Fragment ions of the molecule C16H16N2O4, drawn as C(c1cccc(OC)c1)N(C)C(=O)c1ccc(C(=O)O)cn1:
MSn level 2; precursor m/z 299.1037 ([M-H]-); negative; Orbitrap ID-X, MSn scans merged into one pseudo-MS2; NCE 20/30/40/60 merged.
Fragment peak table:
LOW (below 5%): m/z 146.061 [C9H8NO-] 119.061 [C7H7N2-] 78.035 [C5H4N-] 225.103 [C14H13N2O-] 148.077 [C9H10NO-] 41.003 [C2HO-] 132.046 [C8H6NO-]
MID (5-30%): m/z 255.113 [C15H15N2O2-] 91.019 [C6H3O-] 299.103 [C16H15N2O4-] 135.056 [C7H7N2O-] 227.119 [C14H15N2O-] 65.003 90.035 [C6H4N-] 131.038 [C8H5NO-]
HIGH (above 30% of base peak): m/z 146.025 [C8H4NO2-] 161.048 [C9H7NO2-] 176.072 [C10H10NO2-] 118.030 [C7H4NO-]
